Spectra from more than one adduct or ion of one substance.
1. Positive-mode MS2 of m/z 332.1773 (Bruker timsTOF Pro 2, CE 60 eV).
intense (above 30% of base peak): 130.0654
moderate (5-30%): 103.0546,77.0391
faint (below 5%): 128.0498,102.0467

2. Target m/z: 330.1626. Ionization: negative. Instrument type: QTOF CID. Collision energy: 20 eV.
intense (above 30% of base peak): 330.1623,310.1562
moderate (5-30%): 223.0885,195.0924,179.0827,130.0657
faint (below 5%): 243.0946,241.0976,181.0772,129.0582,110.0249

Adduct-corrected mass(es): 331.1700 from 332.1773 as [M+H]+; 331.1699 from 330.1626 as [M-H]-.
formula	C18H22FN3O2
fragments	from the [M-H]- precursor, 310.1562 C18H20N3O2-, 195.0924 C13H11N2-, 179.0827 C9H11N2O2-, 130.0657 C9H8N-, 129.0582 C9H7N-
smiles	O=C(C1CC(F)CN1Cc1cccc2cc[nH]c12)N1CCOCC1
